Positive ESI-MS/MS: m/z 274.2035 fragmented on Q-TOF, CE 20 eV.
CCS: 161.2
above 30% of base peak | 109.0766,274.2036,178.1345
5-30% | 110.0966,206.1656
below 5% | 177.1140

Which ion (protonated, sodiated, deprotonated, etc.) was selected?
[M+H]+
If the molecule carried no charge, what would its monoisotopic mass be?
273.1953
Precursor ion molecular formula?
C15H24N5+
Top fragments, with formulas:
178.1345 C10H16N3+; 110.0966 C7H12N+; 109.0766 C6H9N2+
Fragment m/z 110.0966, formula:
C7H12N+
Mass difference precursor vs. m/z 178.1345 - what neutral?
C5H8N2
Identify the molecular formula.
C15H23N5
Anyone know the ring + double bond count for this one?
7
Identify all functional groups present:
tertiary amine, piperidine, imidazole, pyrazole
Structure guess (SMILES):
CCn1ccnc1CN1CCCCC1Cn1cccn1
Name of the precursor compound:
1-[(1-ethyl-1H-imidazol-2-yl)methyl]-2-[(1H-pyrazol-1-yl)methyl]piperidine
